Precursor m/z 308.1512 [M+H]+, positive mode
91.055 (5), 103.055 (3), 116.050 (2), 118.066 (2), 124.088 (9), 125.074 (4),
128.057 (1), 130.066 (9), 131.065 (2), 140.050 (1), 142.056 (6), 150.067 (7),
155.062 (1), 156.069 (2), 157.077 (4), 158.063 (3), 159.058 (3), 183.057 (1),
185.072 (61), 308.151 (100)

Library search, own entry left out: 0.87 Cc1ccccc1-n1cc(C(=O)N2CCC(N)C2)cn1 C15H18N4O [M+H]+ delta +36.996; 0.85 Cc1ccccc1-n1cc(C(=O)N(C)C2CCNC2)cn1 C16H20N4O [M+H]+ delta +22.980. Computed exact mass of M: 307.1433. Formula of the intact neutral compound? C17H17N5O. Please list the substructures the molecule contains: amide, benzene ring, pyrazole, pyrimidine. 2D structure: CCc1ncc(NC(=O)c2cnn(-c3ccccc3C)c2)cn1. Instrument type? Bruker timsTOF Pro 2. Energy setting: stepped 20/40/60 eV. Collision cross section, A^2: 184.3.
